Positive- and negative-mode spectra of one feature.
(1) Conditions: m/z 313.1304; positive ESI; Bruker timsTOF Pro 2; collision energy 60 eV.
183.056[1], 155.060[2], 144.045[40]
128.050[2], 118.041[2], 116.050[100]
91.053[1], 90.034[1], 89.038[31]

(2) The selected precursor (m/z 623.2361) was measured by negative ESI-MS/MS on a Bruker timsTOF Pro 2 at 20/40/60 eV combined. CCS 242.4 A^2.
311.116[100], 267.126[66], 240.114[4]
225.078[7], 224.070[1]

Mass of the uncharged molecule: 312.1231 from 313.1304 as [M+H]+; 312.1217 from 623.2361 as [2M-H]-.
Formula: C16H16N4O3
Fragments: from the [2M-H]- precursor, 311.116 C16H15N4O3-; 267.126 C15H15N4O-; 240.114 C14H14N3O-; 225.078 C12H9N4O-
Smiles: CC(C)(C(=O)O)n1cc(NC(=O)c2cccc(CC#N)c2)cn1
